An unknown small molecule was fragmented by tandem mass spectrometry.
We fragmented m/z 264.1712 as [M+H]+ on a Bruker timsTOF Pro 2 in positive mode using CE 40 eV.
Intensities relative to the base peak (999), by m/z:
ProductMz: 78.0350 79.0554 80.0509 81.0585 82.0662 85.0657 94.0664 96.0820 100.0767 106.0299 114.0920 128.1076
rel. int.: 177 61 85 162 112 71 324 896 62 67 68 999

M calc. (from [M+H]+): 264.1712 - 1.0073 = 263.1639 Da
Accurate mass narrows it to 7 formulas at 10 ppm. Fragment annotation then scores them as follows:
C7H21N9S -0.5 ppm, 88%
C14H21N3O2 +2.1 ppm, 100%
C11H22FN3O3 -2.3 ppm, 80%
C12H26NO3P -4.2 ppm, 77%
C7H18FN9O +7.9 ppm, 92%
Formula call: C14H21N3O2 | +2.1 ppm | RDBE 6
Proposed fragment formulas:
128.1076 C7H14NO+, loss of C7H8N2O
96.0820 C6H10N+, loss of C8H12N2O2
94.0664 C6H8N+, loss of C8H14N2O2
82.0662 C5H8N+, loss of C9H14N2O2
81.0585 C5H7N+, loss of C9H15N2O2
80.0509 C5H6N+, loss of C9H16N2O2
78.0350 C5H4N+, loss of C9H18N2O2
Fragment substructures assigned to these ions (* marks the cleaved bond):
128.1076 *CC1CC(OC)CN1C
96.0820 *CC1CC(*)CN1C
94.0664 *CC1CC(*)CN1C
82.0662 *C1CC(*)N(C)C1
Correct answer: COC1CC(CN(C)C(=O)c2ccccn2)N(C)C1 with formula C14H21N3O2
